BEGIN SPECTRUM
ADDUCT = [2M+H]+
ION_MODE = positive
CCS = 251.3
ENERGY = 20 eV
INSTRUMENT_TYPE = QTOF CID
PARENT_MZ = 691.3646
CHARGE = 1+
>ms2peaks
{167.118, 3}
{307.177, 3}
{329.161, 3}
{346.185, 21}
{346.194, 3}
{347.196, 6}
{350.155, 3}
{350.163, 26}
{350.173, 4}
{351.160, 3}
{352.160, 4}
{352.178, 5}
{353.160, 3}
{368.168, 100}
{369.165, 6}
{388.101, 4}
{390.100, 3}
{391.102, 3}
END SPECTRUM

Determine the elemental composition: C17H23N5O3. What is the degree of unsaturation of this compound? 9. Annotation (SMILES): CCOc1nc(C)ccc1C(=O)N1CCCC(O)(Cn2ccnn2)C1.
